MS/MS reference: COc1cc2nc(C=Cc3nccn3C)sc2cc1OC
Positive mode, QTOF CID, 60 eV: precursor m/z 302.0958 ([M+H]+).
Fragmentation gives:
107.0611 100
120.0695 27
176.0153 22
189.0241 18
190.0347 22
204.0120 23
218.0270 23
228.0594 18
240.0603 27
256.0543 17
258.0698 18
286.0652 70
